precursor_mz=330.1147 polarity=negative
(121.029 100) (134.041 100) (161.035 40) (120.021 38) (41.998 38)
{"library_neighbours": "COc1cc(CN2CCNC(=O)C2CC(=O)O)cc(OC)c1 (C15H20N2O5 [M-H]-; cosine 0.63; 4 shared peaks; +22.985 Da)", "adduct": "[M-H]-", "neutral_mass": "331.1220", "candidate_formulas": "C18H18FNO4 (0.0 ppm), C8H16F3N7O4 (+1.2 ppm), C13H19ClFN5O2 (+2.6 ppm); 30 CHNOPSFCl formulas within 5 ppm", "formula": "C18H18FNO4", "diagnostic_ions": "41.998 = cyanate", "groups": "ester, amide, methoxy, benzene ring, aryl fluoride", "smiles": "COC(=O)c1ccc(C(=O)NCC(OC)c2cccc(F)c2)cc1", "instrument": "Orbitrap ID-X", "collision_energy": "NCE 60%"}
